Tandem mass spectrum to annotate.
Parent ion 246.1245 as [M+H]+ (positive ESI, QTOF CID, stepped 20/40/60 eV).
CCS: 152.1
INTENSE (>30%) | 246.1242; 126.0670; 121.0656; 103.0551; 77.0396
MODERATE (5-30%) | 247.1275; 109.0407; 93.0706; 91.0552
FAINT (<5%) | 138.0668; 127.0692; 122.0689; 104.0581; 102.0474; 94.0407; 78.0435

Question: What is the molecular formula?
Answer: C13H15N3O2
Question: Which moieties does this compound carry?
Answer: phenol, methoxy, aniline nitrogen, benzene ring, pyrimidine
Question: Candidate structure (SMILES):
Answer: COc1ccnc(NCCc2ccccc2O)n1
Question: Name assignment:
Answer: 2-{2-[(4-methoxypyrimidin-2-yl)amino]ethyl}phenol
